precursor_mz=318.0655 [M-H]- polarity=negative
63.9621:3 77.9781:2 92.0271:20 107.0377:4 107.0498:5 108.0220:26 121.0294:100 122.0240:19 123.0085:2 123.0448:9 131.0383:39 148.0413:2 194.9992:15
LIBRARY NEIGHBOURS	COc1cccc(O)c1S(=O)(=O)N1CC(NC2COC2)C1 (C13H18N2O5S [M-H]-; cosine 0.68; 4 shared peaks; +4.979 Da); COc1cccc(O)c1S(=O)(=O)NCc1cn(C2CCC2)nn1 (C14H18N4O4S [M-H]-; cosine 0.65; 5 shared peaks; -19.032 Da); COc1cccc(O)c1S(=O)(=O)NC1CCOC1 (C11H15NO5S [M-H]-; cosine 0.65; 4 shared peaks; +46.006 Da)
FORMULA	C12H17NO7S
FRAGMENTS	123.0448 C7H7O2-; 121.0294 C7H5O2-; 107.0498 C7H7O-; 92.0271 C6H4O-
GROUPS	carboxylic acid; methoxy; sulfonamide; benzene ring
SMILES	COCC(NS(=O)(=O)c1ccc(OC)cc1OC)C(=O)O
NAME	2-(2,4-dimethoxybenzenesulfonamido)-3-methoxypropanoic acid
INSTRUMENT	Bruker timsTOF Pro 2
COLLISION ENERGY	60 eV
CCS	169.3
